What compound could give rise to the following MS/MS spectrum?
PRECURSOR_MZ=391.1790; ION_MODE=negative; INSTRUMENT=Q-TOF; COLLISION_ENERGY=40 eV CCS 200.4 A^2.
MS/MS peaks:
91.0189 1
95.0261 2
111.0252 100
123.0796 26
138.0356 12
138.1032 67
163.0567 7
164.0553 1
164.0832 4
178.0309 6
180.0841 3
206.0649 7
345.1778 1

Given [M+HCOO]-, one obtains M = 391.1790 - 44.9982 = 346.1808 Da.
With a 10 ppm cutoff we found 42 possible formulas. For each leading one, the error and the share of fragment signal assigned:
C18H23FN4O2 +0.8 ppm, 97%
C16H22F4N4 +7.9 ppm, 100%
C14H19FN10 +8.6 ppm, 100%
Fragments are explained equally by C18H23FN4O2 and C16H22F4N4; identified formula C18H23FN4O2 (+0.8 ppm, RDBE 9).
My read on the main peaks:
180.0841 C10H11FNO-, loss of C9H13N3O3
178.0309 C9H5FNO2-, loss of C10H19N3O2
164.0832 C8H10N3O-, loss of C11H14FNO3
163.0567 C10H8FO-, loss of C9H16N4O3
138.1032 C7H12N3-, loss of C12H12FNO4
138.0356 C7H5FNO-, loss of C12H19N3O3
111.0252 C6H4FO-, loss of C13H20N4O3
Which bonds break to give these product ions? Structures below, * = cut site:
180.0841 *NC1CCCOc2cc(F)ccc21
164.0832 *C(=O)Nc1cn(C)nc1C(C)C
163.0567 *C1CCCOc2cc(F)ccc21
138.1032 *Nc1cn(C)nc1C(C)C
The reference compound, CC(C)c1nn(C)cc1NC(=O)NC1CCCOc2cc(F)ccc21, has the formula C18H23FN4O2.
Stereo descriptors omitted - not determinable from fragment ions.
